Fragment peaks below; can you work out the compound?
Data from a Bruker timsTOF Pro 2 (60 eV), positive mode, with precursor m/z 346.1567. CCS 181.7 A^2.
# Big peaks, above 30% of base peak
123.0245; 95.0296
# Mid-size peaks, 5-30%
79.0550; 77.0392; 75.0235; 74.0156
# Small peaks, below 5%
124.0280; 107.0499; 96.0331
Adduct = [M+H]+
Precursor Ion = C18H21FN3O3+
Fragments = 123.0245 C7H4FO+, 95.0296 C6H4F+, 75.0235 C6H3+
Formula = C18H20FN3O3
Rdbe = 10
Smiles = O=C(NCC1CC(c2nc(C3CC3)no2)CC1O)c1ccc(F)cc1
Name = N-{[(1R,2R,4S)-4-(3-cyclopropyl-1,2,4-oxadiazol-5-yl)-2-hydroxycyclopentyl]methyl}-4-fluorobenzamide
